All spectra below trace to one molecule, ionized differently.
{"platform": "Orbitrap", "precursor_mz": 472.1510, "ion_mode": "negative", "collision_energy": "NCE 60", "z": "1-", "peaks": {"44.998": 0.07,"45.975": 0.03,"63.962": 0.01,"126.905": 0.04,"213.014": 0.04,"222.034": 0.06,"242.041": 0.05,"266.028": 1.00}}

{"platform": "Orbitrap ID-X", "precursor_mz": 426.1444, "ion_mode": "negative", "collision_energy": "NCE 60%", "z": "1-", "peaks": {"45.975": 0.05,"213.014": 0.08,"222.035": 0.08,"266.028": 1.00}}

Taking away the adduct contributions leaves 427.1528 from 472.1510 as [M+HCOO]-; 427.1517 from 426.1444 as [M-H]-.
Q: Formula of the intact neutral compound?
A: C18H23F6N3S
Q: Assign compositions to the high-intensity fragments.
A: from the [M-H]- precursor, 222.035 C9H5F5N-; 213.014 C8H3F6-
Q: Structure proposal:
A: CN(C)C1CCCCC1NC(=S)NCc1cc(C(F)(F)F)cc(C(F)(F)F)c1
